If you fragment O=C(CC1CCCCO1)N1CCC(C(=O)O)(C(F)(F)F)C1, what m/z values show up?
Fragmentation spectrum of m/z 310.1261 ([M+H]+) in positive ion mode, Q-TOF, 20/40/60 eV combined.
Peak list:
- 77.021/4 = C3H3F2+
- 79.055/4
- 81.071/6 = C6H9+
- 85.065/57 = C5H9O+
- 98.041/9
- 118.047/9 = C5H6F2N+
- 127.076/9 = C7H11O2+
- 138.053/6 = C5H7F3N+
- 146.042/35
- 166.048/13 = C6H7F3NO+
- 184.059/97 = C6H9F3NO2+
- 310.127/100 = C13H19F3NO4+
CCS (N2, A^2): 227.6
